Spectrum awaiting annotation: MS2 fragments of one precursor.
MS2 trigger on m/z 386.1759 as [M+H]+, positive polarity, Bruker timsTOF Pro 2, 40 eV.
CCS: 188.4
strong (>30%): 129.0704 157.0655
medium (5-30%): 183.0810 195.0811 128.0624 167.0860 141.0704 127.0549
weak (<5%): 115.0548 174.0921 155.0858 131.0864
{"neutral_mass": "385.1678", "precursor_ion": "C25H24NO3+", "fragments": "195.0811 C14H11O+, 183.0810 C13H11O+, 167.0860 C13H11+, 157.0655 C11H9O+, 141.0704 C11H9+, 129.0704 C10H9+, 128.0624 C10H8+, 127.0549 C10H7+", "formula": "C25H23NO3", "rdbe": "15", "groups": "carboxylic acid, amide, benzene ring", "smiles": "O=C(O)C(CNC(=O)C1C2Cc3ccccc3C21)Cc1ccc2ccccc2c1"}
